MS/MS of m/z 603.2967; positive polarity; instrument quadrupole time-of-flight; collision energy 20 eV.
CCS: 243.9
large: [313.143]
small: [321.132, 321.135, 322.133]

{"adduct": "[2M+Na]+", "formula": "C15H19FN4O"}
